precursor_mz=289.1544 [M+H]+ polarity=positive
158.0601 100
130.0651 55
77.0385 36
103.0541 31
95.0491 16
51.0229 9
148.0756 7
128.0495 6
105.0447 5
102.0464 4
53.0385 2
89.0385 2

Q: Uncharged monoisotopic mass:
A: 288.1474
Q: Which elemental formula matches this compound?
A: C16H20N2O3
Q: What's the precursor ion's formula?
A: C16H21N2O3+
Q: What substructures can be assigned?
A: carboxylic acid, amide, benzene ring, indole
Q: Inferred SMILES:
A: CC(C)CC(NC(=O)c1ccc2ccn(C)c2c1)C(=O)O
Q: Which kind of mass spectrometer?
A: Orbitrap ID-X, MSn scans merged into one pseudo-MS2
Q: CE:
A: merged NCE 15/20/40/60
